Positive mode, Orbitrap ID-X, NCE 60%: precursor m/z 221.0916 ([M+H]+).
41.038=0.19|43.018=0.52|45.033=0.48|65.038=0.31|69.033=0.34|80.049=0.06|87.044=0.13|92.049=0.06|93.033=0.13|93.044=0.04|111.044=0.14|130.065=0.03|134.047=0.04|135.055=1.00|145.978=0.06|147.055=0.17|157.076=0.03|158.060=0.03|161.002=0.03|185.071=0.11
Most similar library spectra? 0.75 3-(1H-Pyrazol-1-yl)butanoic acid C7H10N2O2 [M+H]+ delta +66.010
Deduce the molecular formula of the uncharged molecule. C11H12N2O3
For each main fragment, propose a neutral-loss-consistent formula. 135.055 C7H7N2O+; 69.033 C4H5O+; 45.033 C2H5O+; 43.018 C2H3O+; 41.038 C3H5+
Compound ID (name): 4-[(1,3-benzoxazol-2-yl)amino]butanoic acid
Inferred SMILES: O=C(O)CCCNc1nc2ccccc2o1
